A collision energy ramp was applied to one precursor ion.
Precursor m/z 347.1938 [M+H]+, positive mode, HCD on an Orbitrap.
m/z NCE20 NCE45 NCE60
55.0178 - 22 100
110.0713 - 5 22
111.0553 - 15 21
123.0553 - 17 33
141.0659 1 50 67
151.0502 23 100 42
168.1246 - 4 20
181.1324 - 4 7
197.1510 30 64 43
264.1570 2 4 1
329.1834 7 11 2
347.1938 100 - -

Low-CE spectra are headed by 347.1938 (C15H23N8O2+); high-CE spectra are headed by 55.0178 (C3H3O+).
Peak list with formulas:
329.1834 C15H21N8O+, 197.1510 C8H17N6+, 168.1246 C7H14N5+, 151.0502 C7H7N2O2+, 123.0553 C6H7N2O+, 111.0553 C5H7N2O+, 110.0713 C5H8N3+, 55.0178 C3H3O+
Give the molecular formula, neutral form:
C15H22N8O2
SMILES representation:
CN(C)c1nc(CNC(=O)Cn2cnc(C)cc2=O)nc(N(C)C)n1
